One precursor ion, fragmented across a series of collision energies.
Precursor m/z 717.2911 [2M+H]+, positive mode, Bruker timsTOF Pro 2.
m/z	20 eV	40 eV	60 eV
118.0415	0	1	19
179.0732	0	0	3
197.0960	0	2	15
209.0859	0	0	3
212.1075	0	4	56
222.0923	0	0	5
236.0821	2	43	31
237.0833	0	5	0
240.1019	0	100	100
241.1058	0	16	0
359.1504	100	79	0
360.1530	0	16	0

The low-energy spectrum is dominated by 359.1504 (C21H19N4O2+), the high-energy spectrum by 240.1019 (C15H14NO2+).
Write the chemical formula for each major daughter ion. 359.1504 C21H19N4O2+; 240.1019 C15H14NO2+; 236.0821 C14H10N3O+; 212.1075 C14H14NO+; 118.0415 C6H4N3+. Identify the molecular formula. C21H18N4O2. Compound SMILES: COc1ccccc1NC(=O)c1ccc(Cn2nnc3ccccc32)cc1.
